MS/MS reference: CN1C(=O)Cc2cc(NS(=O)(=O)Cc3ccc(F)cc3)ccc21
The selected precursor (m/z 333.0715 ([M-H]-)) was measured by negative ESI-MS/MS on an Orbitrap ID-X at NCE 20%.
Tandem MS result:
79.957 5 O3S-
160.064 6 C9H8N2O-
224.026 17 C9H8N2O3S-
333.072 100 C16H14FN2O3S-
